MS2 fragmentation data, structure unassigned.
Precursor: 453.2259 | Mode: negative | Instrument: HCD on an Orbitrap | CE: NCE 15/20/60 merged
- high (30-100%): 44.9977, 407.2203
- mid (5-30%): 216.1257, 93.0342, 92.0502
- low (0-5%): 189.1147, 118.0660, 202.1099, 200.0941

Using [M+HCOO]-, the arithmetic 453.2259 - 44.9982 gives 408.2277 Da for M.
Got 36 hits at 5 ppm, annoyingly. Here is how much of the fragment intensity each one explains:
C13H30FN10O2P +0.5 ppm, 99%
C22H28N6O2 +0.8 ppm, 100%
C19H29FN6O3 -2.0 ppm, 100%
C17H29ClN10 +2.9 ppm, 100%
C20H33N4O3P -3.3 ppm, 90%
Fragment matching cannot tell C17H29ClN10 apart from C22H28N6O2; the correct formula is C22H28N6O2 (+0.8 ppm, RDBE 12).
Product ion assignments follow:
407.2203 C22H27N6O2-, loss of formic acid from the adduct (CH2O2)
216.1257 C11H14N5-, loss of C12H15NO4
93.0342 C6H5O-, loss of C17H24N6O3
92.0502 C6H6N-, loss of C17H23N5O4
So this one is 1-(4-{3-METHYL-5-PROPYL-[1,2,4]TRIAZOLO[4,3-A]PYRIMIDIN-7-YL}PIPERAZIN-1-YL)-2-PHENOXYPROPAN-1-ONE, C22H28N6O2, with SMILES CCCc1cc(N2CCN(C(=O)C(C)Oc3ccccc3)CC2)nc2nnc(C)n12.
